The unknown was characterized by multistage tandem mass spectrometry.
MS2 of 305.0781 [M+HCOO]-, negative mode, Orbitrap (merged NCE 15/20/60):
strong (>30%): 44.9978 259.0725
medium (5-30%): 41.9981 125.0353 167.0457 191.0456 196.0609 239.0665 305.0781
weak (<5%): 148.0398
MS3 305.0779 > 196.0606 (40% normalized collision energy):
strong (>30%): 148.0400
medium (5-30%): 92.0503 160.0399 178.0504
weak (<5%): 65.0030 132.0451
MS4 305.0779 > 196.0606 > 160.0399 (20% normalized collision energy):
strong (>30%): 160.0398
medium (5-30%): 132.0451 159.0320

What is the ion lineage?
C11H14FN2O7- -(C2H4FNO3)-> C9H10NO4- -(H4O2)-> C9H6NO2-
FORMULA: C10H13FN2O5
CLASS: Pyrimidine 2-deoxyribonucleosides
SMILES: Cc1cn(C2OC(CO)C(O)C2F)c(=O)[nH]c1=O
NAME: Clevudine
